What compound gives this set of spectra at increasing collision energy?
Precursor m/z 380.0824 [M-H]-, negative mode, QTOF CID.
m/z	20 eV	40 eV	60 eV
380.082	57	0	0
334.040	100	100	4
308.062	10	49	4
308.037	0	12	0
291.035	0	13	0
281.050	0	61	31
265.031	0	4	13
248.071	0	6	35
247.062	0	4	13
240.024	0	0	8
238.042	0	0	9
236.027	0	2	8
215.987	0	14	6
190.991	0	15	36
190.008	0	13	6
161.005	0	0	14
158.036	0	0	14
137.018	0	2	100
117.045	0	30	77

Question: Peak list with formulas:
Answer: 334.040 C16H8N5O2S-, 308.062 C15H10N5OS-, 291.035 C15H7N4OS-, 215.987 C9H2N3O2S-, 190.991 C8H3N2O2S-, 190.008 C8H4N3OS-, 158.036 C8H4N3O-, 117.045 C7H5N2-
Question: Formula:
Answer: C18H15N5O3S
Question: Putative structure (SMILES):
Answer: CCOC(=O)Nc1nc2ccc(NC(=O)c3ccnc4[nH]ccc34)cc2s1
